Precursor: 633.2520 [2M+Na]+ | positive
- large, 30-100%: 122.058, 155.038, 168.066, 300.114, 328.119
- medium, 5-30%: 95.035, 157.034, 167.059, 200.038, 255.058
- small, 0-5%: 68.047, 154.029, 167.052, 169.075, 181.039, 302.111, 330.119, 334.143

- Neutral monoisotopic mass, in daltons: 305.1310
- Formula: C14H19N5OS
- Assign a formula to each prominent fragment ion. 154.029 C5H9NNaOS+; 122.058 C5H9NNaO+
- SMILES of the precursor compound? Cc1ccc(-n2nnnc2SC(C)C(=O)N(C)C)c(C)c1
- Which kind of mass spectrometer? Bruker timsTOF Pro 2
- Collision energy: 40 eV
- CCS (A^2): 251.6
